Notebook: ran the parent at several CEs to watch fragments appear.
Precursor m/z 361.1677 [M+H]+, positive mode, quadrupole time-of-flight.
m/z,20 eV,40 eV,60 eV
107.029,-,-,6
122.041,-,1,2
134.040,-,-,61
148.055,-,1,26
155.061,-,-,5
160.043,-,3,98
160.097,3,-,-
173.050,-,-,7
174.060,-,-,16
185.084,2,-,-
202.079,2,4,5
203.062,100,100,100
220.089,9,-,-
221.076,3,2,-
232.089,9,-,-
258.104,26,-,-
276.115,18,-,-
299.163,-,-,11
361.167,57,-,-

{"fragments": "276.115 C14H15FN3O2+; 258.104 C14H13FN3O+; 203.062 C11H8FN2O+; 174.060 C10H7FN2+; 160.043 C9H5FN2+", "formula": "C18H21FN4O3", "smiles": "c1cc(-n2nc(C(=O)N3CC(OC(=O)NC(C)C)C3)cc2C)ccc1F"}
